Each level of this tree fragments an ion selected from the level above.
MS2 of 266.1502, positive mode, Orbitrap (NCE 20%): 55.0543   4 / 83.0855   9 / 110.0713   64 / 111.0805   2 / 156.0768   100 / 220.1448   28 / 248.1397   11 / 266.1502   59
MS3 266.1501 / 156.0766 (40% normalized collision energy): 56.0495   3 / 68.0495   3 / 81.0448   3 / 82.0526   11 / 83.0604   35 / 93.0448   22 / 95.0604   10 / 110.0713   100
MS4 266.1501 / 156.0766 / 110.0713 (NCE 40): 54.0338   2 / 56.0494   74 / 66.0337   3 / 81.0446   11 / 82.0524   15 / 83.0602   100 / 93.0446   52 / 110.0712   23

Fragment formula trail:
C13H20N3O3+, minus C7H10O gives C6H10N3O2+, minus CH2O2 gives C5H8N3+
ADDUCT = [M+H]+
FORMULA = C13H19N3O3
SMILES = CC1(C)CC(C(=O)NC(Cc2cnc[nH]2)C(=O)O)C1
